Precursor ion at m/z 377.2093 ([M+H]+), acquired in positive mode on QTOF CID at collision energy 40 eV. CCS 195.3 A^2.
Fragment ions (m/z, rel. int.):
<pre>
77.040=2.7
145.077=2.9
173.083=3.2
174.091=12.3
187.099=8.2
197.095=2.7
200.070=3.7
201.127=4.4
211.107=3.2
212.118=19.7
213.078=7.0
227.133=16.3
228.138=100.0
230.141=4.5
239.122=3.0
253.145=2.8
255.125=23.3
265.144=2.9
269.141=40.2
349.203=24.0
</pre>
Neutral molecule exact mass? 376.2012. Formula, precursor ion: C21H25N6O+. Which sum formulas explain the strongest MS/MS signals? 349.203 C21H25N4O+, 269.141 C15H17N4O+, 255.125 C14H15N4O+, 213.078 C11H9N4O+, 212.118 C13H14N3+, 200.070 C10H8N4O+, 187.099 C10H11N4+, 173.083 C9H9N4+. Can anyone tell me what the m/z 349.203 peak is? C21H25N4O+. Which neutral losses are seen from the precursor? N2 (nitrogen) to 349.203. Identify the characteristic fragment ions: 77.040 = phenyl. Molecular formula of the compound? C21H24N6O. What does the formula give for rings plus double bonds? 13. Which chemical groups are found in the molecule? amide; benzene ring; alkyne. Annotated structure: C#CCCC1(CCC(=O)Nc2cccc(-c3nnc4n3CCCCC4)c2)N=N1.
